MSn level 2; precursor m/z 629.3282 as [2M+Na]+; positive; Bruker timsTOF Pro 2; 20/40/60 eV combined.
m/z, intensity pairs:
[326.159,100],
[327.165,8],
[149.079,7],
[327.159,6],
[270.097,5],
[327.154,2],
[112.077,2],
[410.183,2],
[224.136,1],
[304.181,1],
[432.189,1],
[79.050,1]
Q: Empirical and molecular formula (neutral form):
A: C15H21N5O2
Q: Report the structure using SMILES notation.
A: CC(C)COc1ncccc1C(=O)NCCc1nncn1C
